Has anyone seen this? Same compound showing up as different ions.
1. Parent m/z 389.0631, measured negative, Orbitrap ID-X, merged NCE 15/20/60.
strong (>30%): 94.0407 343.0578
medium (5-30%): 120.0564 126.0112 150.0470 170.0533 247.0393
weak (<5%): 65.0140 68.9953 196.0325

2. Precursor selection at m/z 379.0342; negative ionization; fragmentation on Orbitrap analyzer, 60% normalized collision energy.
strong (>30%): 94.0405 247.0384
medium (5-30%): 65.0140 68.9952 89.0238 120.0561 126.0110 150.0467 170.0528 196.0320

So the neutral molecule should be 344.0649 from 389.0631 as [M+HCOO]-; 344.0648 from 379.0342 as [M+Cl]-.
Formula	C14H12ClF3N4O
Fragments	from the [M+Cl]- precursor, 170.0528 C7H6F2N3-; 150.0467 C7H5FN3-; 120.0561 C6H6N3-; 94.0405 C4H4N3-; 65.0140 C3HN2-
Smiles	O=C(Nc1ccc(Cl)cc1)c1cnn2c1NCCC2C(F)(F)F
